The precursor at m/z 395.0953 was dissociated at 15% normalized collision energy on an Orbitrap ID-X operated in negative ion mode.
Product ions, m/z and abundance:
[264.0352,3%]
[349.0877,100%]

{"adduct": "[M+HCOO]-", "neutral_mass": "350.0968", "formula": "C16H19ClN4OS", "groups": "amide; thioether; benzene ring; pyrimidine; aryl chloride", "smiles": "CCCNC(=O)CSc1cc(NCc2ccc(Cl)cc2)ncn1"}
